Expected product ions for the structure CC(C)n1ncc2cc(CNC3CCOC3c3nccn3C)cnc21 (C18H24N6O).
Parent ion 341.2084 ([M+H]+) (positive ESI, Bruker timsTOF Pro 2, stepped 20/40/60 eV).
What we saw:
ABUNDANT, >30%: 132.056 [C7H6N3+],174.103 [C10H12N3+]. LESS ABUNDANT, 5-30%: 105.045 [C6H5N2+],341.209 [C18H25N6O+]. LOW ABUNDANCE, <5%: 78.034 [C5H4N+],256.156.
